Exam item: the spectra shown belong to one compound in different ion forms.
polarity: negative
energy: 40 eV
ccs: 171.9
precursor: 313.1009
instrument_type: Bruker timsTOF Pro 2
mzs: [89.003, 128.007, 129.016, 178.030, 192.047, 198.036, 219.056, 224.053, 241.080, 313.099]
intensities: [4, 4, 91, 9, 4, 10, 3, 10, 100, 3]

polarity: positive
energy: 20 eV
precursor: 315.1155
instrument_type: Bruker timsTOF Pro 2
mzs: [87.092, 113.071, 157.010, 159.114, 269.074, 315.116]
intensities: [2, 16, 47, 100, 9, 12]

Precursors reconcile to 314.1082 from 313.1009 as [M-H]-; 314.1082 from 315.1155 as [M+H]+.
{"formula": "C14H16F2N2O4", "fragments": "from the [M-H]- precursor, 241.080 C11H11F2N2O2-; 224.053 C11H8F2NO2-; 129.016 C6H3F2O-; 89.003 C6HO-", "smiles": "C(=O)(c1c(O)cc(F)cc1F)N1CCN(C(=O)OCC)CC1", "name": "ethyl 4-(2,4-difluoro-6-hydroxybenzoyl)piperazine-1-carboxylate"}
